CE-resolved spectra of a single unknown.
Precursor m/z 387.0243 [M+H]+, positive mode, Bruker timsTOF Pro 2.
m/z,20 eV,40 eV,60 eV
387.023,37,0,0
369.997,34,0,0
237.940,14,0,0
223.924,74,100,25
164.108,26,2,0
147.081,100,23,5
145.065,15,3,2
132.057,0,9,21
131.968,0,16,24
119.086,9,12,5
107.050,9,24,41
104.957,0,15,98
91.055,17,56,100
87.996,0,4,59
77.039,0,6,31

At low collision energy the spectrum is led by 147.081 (C10H11O+); at high energy, 91.055 (C7H7+) takes over.
Major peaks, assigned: 369.997 C15H13ClNO4S2+, 237.940 C6H5ClNO3S2+, 223.924 C5H3ClNO3S2+, 164.108 C10H14NO+, 147.081 C10H11O+, 145.065 C10H9O+, 131.968 C4H3ClNS+, 119.086 C9H11+. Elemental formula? C15H15ClN2O4S2. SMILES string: NS(=O)(=O)c1sc(Cl)cc1C(=O)N1CC(COc2ccccc2)C1.
